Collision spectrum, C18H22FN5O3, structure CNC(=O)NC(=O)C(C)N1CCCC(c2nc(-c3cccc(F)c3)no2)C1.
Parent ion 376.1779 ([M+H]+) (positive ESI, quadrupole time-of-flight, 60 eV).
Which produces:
```text
77.0388 = 2 C6H5+
80.0493 = 3 C5H6N+
81.0696 = 4 C6H9+
82.0656 = 27 C5H8N+
94.0657 = 5
95.0292 = 9 C6H4F+
95.0731 = 3
96.0812 = 8 C6H10N+
108.0811 = 11 C7H10N+
110.0969 = 100 C7H12N+
113.0715 = 8 C5H9N2O+
138.0923 = 6
149.0519 = 11 C8H6FN2+
153.1026 = 5 C8H13N2O+
163.0315 = 6 C8H4FN2O+
163.0678 = 27 C9H8FN2+
```
Collision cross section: 197.3
